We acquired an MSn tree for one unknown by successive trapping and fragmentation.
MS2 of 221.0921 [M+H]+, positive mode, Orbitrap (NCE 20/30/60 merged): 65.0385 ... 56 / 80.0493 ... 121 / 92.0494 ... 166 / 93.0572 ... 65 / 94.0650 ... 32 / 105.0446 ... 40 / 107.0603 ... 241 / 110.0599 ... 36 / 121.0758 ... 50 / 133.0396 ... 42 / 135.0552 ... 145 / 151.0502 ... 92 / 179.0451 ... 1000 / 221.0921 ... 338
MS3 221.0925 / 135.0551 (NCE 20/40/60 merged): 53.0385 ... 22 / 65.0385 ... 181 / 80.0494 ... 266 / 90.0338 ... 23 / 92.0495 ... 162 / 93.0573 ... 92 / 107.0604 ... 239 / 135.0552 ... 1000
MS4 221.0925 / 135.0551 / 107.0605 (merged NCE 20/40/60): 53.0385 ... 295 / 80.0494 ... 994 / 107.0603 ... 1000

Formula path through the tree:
C11H13N2O3+, minus C4H6O2 gives C7H7N2O+, minus CO gives C6H7N2+
Molecular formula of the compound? C11H12N2O3. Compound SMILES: CC(C)n1c(=O)[nH]c2ccc(C(=O)O)cc21.
